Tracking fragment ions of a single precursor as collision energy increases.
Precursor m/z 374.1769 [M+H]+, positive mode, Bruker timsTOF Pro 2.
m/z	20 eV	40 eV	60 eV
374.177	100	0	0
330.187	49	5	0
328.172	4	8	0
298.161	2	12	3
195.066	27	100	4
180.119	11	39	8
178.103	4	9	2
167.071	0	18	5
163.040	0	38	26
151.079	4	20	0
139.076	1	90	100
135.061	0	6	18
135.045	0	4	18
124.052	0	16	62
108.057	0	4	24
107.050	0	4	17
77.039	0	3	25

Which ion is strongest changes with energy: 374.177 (C21H25FNO4+) at the low end, 139.076 (C8H11O2+) at the high end.
Assigned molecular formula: C21H24FNO4. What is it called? 2-(3,5-dimethoxyphenyl)-2-(8-fluoro-1-methyl-2,3,4,5-tetrahydro-1H-3-benzazepin-3-yl)acetic acid. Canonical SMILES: COc1cc(OC)cc(C(C(=O)O)N2CCc3ccc(F)cc3C(C)C2)c1.
